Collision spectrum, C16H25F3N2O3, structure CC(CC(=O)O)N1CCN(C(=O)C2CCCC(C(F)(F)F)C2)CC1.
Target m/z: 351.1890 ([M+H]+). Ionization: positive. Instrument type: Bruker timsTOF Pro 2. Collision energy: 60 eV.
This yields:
s, over 30%:
109.046 111.061 113.108 [C6H13N2+] 131.067 [C7H9F2+]
m, 5 to 30%:
84.082 [C5H10N+] 85.046 [C5H6F+] 87.093 [C4H11N2+] 91.055 95.031 103.036 [C5H5F2+] 123.042 [C5H6F3+] 248.126 [C12H17F3NO+]
w, up to 5%:
70.066 [C4H8N+] 77.021 [C3H3F2+] 83.030 83.061 [C4H7N2+] 84.069 [C4H8N2+] 151.073 [C7H10F3+] 177.054 222.111 [C12H16NO3+]
